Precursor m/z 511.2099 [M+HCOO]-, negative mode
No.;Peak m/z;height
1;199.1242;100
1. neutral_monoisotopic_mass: 466.2117
2. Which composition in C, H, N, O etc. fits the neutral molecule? C27H26N6O2
3. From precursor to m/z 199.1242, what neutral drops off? C15H12N4O4
4. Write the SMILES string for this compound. O=C(Nc1cccc(Cn2nc3ccccn3c2=O)c1)N1CCCC(c2cc3ccccc3[nH]2)C1
5. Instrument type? Orbitrap ID-X
6. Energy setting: NCE 20%
